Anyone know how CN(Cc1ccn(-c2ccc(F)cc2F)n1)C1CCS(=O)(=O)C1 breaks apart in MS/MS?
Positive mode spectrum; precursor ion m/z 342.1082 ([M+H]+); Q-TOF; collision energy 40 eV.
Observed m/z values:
- 140.0316;4
- 153.0391;9
- 164.0324;2
- 166.0474;10
- 173.0521;3
- 193.0577;100 = C10H7F2N2+
CCS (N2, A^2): 174.8
